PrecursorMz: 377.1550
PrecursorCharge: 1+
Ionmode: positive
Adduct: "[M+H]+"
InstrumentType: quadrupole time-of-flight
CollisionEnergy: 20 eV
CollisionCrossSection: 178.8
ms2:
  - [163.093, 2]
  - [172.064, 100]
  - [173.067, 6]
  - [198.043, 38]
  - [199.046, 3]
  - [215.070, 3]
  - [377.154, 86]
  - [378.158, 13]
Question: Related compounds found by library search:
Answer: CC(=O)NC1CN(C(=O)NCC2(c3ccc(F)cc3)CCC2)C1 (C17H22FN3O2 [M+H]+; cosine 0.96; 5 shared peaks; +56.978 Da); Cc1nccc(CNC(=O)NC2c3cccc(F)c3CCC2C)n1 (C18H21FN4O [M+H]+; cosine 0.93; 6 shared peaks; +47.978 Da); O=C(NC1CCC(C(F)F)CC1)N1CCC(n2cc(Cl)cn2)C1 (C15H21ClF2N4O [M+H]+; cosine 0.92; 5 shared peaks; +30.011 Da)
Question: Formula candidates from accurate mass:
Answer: C11H29ClN6O2S2 (-1.3 ppm), C14H30FO6PS (-2.0 ppm), C11H24Cl2F2N8 (+2.2 ppm), C19H22ClFN4O (+2.9 ppm); 107 CHNOPSFCl formulas within 10 ppm
Question: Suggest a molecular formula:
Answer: C19H22ClFN4O
Question: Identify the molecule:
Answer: 3-(4-chloro-1H-pyrazol-1-yl)-N-{[1-(4-fluorophenyl)cyclobutyl]methyl}pyrrolidine-1-carboxamide
Question: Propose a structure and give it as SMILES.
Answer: O=C(NCC1(c2ccc(F)cc2)CCC1)N1CCC(n2cc(Cl)cn2)C1
